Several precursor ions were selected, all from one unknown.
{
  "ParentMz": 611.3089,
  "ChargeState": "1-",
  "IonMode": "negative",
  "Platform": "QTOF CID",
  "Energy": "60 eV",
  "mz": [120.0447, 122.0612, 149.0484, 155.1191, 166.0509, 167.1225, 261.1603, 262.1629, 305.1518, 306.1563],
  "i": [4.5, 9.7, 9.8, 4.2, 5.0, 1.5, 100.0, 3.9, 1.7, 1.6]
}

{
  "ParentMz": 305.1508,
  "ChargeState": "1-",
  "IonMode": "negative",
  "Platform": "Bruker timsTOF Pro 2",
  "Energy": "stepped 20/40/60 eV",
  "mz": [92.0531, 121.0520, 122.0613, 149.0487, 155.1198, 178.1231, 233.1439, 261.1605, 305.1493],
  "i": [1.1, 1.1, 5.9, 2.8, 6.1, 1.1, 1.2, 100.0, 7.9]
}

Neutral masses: 306.1581 from 611.3089 as [2M-H]-, 306.1581 from 305.1508 as [M-H]-.
Question: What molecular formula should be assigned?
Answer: C16H22N2O4
Question: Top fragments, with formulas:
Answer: from the [2M-H]- precursor, 261.1603 C15H21N2O2-, 166.0509 C8H8NO3-, 155.1191 C8H15N2O-, 122.0612 C7H8NO-, 120.0447 C7H6NO-
Question: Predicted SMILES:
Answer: CC1(C)CCN(CC(=O)N2CCc3occc3C2C(=O)O)C1
